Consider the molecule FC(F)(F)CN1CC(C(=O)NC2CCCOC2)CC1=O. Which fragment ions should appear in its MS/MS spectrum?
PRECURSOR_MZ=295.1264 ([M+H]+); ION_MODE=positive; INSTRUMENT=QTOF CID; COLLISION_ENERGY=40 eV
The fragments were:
84.0812 [0.23] C5H10N+ / 85.0653 [0.31] C5H9O+ / 92.0310 [0.18] C3H4F2N+ / 96.0447 [0.23] C5H6NO+ / 100.0397 [0.13] C4H6NO2+ / 102.0918 [0.13] C5H12NO+ / 110.0214 [0.16] C3H3F3N+ / 112.0373 [0.98] C3H5F3N+ / 138.0532 [0.26] C5H7F3N+ / 138.0918 [1.00] C8H12NO+ / 146.0417 [0.37] C6H6F2NO+ / 156.1023 [0.69] C8H14NO2+ / 166.0479 [0.91] C6H7F3NO+ / 166.0866 [0.10] C9H12NO2+ / 193.0590 [0.12] C7H8F3N2O+ / 277.1163 [0.18] C12H16F3N2O2+
